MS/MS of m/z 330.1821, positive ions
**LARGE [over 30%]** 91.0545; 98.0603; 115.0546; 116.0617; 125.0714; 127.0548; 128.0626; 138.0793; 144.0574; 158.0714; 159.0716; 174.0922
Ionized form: [M+H]+
Molecular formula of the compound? C18H23N3O3
Sum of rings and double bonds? 9
Can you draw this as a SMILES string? CCc1cc(O)nc(CN2CC(O)CC2c2cccc(OC)c2)n1
Instrument: Bruker timsTOF Pro 2
Which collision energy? 60 eV
CCS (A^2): 177.3
